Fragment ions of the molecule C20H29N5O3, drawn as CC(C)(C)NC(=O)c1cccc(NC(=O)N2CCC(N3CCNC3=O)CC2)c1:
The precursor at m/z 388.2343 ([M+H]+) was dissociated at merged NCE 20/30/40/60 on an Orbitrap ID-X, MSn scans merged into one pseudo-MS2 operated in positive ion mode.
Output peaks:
LARGE (over 30%): 196.1081 [C9H14N3O2+] 125.0709 [C6H9N2O+]. MEDIUM (5 to 30%): 87.0552 [C3H7N2O+] 168.0769 [C7H10N3O2+] 332.1722 [C16H22N5O3+] 80.0494 [C5H6N+]. SMALL (up to 5%): 153.1023 [C8H13N2O+] 82.0651 [C5H8N+] 42.0339 [C2H4N+] 146.0236 [C8H4NO2+] 55.0542 [C4H7+] 170.1289 [C8H16N3O+] 84.0808 [C5H10N+] 67.0542 [C5H7+] 70.0287 [C3H4NO+] 56.0131 [C2H2NO+].
